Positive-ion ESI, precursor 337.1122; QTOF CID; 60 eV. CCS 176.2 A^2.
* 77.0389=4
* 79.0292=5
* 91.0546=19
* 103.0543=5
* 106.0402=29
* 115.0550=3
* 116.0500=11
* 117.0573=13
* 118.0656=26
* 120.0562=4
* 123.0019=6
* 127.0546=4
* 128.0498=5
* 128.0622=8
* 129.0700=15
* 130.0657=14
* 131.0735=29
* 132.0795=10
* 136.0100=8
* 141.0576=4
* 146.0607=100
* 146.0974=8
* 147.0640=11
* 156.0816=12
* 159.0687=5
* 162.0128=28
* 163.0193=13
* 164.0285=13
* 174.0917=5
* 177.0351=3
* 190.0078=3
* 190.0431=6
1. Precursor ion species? [M+H]+
2. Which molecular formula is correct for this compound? C18H16N4OS
3. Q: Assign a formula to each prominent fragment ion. 162.0128 C7H4N3S+; 146.0607 C9H8NO+; 131.0735 C9H9N+; 118.0656 C8H8N+; 91.0546 C7H7+
4. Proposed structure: Cc1cccc2c1N(C(=O)c1cnc(-c3ncccn3)s1)CCC2
